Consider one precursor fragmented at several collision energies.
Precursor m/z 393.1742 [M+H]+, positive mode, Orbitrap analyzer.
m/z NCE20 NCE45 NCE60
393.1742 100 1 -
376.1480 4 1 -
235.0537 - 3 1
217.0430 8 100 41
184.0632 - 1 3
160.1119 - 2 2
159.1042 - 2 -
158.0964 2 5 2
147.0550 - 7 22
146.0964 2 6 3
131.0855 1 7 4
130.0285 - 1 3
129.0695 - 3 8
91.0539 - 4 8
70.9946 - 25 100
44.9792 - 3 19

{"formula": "C22H24N4OS", "smiles": "NCC1CN(Cc2csc(-c3ccc(C(N)=O)cc3)n2)CC1c1ccccc1"}
